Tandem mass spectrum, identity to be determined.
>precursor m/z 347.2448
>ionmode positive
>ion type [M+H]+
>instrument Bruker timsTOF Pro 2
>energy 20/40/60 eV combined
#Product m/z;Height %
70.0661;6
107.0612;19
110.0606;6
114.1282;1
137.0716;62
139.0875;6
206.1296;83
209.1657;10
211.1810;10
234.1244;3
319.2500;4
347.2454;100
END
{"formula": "C19H30N4O2", "groups": "amide, tertiary amine, pyrrolidine, pyrazole", "smiles": "O=C(NCC1CCCCC1)C1CCCN1Cc1n[nH]c2c1COCC2"}
